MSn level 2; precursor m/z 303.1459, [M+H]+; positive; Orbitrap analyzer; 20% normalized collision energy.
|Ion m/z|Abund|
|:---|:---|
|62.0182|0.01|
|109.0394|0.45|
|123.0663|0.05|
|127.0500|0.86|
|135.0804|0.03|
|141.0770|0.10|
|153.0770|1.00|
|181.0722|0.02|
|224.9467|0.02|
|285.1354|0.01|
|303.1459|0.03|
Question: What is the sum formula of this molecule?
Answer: C15H18N4O3
Question: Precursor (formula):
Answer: C15H19N4O3+
Question: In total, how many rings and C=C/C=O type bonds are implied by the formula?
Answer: 9
Question: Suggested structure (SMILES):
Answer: O(CC(=O)NNC(=O)c1cc(C)[nH]n1)c1ccc(CC)cc1
